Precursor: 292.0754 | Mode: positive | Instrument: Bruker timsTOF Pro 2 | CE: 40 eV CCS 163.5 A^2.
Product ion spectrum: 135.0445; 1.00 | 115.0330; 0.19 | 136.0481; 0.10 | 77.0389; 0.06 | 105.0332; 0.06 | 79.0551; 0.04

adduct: [M+H]+
formula: C13H13N3O3S
smiles: Cc1cnc(NC(=O)NCc2ccc3c(c2)OCO3)s1
